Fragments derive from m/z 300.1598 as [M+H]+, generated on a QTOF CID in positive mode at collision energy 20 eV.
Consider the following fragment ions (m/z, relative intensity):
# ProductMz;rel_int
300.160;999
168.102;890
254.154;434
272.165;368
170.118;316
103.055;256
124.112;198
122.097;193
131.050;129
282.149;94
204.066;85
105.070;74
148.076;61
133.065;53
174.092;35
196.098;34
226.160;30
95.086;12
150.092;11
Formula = C18H21NO3
Smiles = O=C(O)C1CC2CCCCC2N1C(=O)C1Cc2ccccc21
Name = 1-{bicyclo[4.2.0]octa-1,3,5-triene-7-carbonyl}-octahydro-1H-indole-2-carboxylic acid
